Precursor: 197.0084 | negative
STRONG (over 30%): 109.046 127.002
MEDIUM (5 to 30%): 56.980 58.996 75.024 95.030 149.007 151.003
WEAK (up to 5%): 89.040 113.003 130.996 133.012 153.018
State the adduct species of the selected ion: [M-H]-. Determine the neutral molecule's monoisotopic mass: 198.0151. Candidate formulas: C7HF3N4 (+1.7 ppm), C6H8F2O3S (-2.8 ppm), C9H7FO2S (+3.0 ppm); 4 CHNOPSFCl formulas within 5 ppm. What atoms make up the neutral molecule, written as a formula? C9H7FO2S. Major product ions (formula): 151.003 C8H4FS-; 149.007 C8H5OS-; 127.002 C6H4FS-; 109.046 C7H6F-; 95.030 C6H4F-; 75.024 C6H3-; 58.996 C2H3S-; 56.980 C2HS-. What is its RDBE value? 6. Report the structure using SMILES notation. O=C(O)C1Cc2c(F)cccc2S1. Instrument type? Orbitrap ID-X. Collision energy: 60% (normalized).
